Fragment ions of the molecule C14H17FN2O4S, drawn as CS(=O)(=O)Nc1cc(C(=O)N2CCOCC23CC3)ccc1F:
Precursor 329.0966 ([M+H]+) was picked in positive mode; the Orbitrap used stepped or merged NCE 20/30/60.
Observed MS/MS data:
96.0808 3 (C6H10N+) | 109.0320 15 | 126.0347 6 | 127.0425 3 | 137.0270 87 | 181.0535 4 | 216.0128 100 (C8H7FNO3S+) | 260.0389 21 (C10H11FNO4S+) | 329.0962 15 (C14H18FN2O4S+)
